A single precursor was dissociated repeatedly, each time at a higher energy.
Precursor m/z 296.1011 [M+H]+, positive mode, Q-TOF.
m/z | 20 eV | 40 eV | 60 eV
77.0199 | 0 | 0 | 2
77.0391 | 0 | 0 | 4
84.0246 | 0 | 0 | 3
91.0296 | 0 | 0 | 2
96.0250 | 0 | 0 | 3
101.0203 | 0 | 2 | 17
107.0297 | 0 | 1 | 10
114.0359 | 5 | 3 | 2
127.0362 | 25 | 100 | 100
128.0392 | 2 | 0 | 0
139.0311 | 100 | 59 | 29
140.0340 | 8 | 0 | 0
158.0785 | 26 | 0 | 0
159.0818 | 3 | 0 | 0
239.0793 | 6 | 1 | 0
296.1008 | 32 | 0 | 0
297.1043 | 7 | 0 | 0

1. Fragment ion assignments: 139.0311 C6H4FN2O+
2. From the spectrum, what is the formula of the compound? C14H12F3N3O
3. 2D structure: c1(CN(C)C(=O)Nc2ccncc2F)ccc(F)c(F)c1
